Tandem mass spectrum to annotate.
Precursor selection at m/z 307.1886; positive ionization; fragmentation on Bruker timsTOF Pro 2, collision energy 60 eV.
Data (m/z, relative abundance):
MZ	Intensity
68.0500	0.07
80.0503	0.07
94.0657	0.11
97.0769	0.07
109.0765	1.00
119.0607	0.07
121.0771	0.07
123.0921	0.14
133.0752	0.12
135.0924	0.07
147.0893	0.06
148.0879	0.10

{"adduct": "[M+H]+", "neutral_mass": "306.1804", "fragments": "148.0879 C8H10N3+, 133.0752 C8H9N2+, 123.0921 C7H11N2+, 121.0771 C7H9N2+, 109.0765 C6H9N2+, 97.0769 C5H9N2+, 94.0657 C6H8N+, 80.0503 C5H6N+", "formula": "C14H22N6O2", "rdbe": "7", "groups": "secondary amine; pyrazole", "smiles": "Cc1nn(C)cc1C1OCCC1NCc1nc(N(C)C)no1", "name": "5-({[(2R,3S)-2-(1,3-dimethyl-1H-pyrazol-4-yl)oxolan-3-yl]amino}methyl)-N,N-dimethyl-1,2,4-oxadiazol-3-amine"}
